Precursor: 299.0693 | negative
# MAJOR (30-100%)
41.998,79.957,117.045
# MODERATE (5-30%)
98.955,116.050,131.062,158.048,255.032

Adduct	[M-H]-
Formula	C15H13ClN4O
Diagnostic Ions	41.998 = cyanate
Name	3-CHLORO-N-[(1-METHYL-1H-1,2,3-BENZOTRIAZOL-5-YL)METHYL]BENZAMIDE
Smiles	Cn1nnc2cc(CNC(=O)c3cccc(Cl)c3)ccc21
Instrument	Orbitrap ID-X
Collision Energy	NCE 60
